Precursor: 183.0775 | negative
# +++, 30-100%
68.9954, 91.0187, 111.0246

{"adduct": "[M-H]-", "candidate_formulas": "C8H12N2O3 (-0.1 ppm), C6H14F2N2S (+1.1 ppm)", "formula": "C8H12N2O3", "instrument": "Orbitrap ID-X", "collision_energy": "NCE 60%"}
